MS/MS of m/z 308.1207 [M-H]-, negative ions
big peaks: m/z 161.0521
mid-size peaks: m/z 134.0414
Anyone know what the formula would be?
C18H16FN3O
Major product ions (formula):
161.0521 C9H6FN2-
Number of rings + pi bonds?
12
Anyone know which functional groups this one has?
amide; benzene ring; pyridine; aryl fluoride
SMILES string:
O=C(CCCc1ccccn1)Nc1cnc2c(F)cccc2c1
Instrument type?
Bruker timsTOF Pro 2
CE:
40 eV
Collision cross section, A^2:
176.9
